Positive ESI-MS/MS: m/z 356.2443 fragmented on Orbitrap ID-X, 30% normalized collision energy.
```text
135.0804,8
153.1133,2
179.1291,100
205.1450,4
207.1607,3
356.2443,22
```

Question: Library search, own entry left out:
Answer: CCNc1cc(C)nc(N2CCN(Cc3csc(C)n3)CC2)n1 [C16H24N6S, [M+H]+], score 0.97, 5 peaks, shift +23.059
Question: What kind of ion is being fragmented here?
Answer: [M+H]+
Question: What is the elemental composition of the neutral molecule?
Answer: C20H29N5O
Question: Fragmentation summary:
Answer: 205.1450 C11H17N4+; 179.1291 C9H15N4+; 135.0804 C9H11O+
Question: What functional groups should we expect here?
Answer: methoxy, tertiary amine, benzene ring, piperazine, pyrimidine
Question: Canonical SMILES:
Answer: COc1ccc(CCN2CCN(c3nc(C)cc(N(C)C)n3)CC2)cc1
Question: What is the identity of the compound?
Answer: 2-{4-[2-(4-methoxyphenyl)ethyl]piperazin-1-yl}-N,N,6-trimethylpyrimidin-4-amine
